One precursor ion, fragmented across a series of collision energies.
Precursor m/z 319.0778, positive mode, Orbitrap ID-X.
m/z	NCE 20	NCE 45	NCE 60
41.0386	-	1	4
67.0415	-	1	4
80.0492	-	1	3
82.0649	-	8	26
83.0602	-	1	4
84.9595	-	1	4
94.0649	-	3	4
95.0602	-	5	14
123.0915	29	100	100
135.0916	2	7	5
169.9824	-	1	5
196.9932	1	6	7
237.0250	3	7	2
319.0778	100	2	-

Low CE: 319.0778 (C15H16ClN4S+) most intense. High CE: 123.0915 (C7H11N2+) most intense.
1. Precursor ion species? [M+H]+
2. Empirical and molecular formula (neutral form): C15H15ClN4S
3. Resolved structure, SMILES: Cc1nccn1CC1CN(c2nc3ccc(Cl)cc3s2)C1
